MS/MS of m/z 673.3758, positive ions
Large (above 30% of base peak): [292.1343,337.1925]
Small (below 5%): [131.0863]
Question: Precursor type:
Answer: [2M+H]+
Question: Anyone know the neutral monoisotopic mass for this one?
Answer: 336.1838
Question: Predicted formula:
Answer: C21H24N2O2
Question: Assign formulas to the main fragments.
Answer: 337.1925 C21H25N2O2+; 292.1343 C19H18NO2+
Question: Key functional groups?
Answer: amide, benzene ring
Question: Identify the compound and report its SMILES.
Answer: N(C)(C)C(=O)c1ccc(C)c(NC(=O)C2CCCc3ccccc32)c1
Question: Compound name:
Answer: N-[5-(dimethylcarbamoyl)-2-methylphenyl]-1,2,3,4-tetrahydronaphthalene-1-carboxamide
Question: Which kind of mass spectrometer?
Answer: Bruker timsTOF Pro 2
Question: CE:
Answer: stepped 20/40/60 eV
Question: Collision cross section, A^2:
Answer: 254.8
